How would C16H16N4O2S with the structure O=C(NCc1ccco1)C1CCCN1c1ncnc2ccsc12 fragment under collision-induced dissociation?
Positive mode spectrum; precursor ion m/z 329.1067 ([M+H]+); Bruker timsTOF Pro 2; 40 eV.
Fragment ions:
strong (>30%): 329.108 [C16H17N4O2S+] 205.067 204.060 [C10H10N3S+] 177.036
medium (5-30%): 261.081 [C12H13N4OS+] 249.081 [C11H13N4OS+] 222.071 176.029 [C8H6N3S+] 175.033 [C9H7N2S+] 164.029 [C7H6N3S+] 150.026 136.010 [C6H4N2S+]
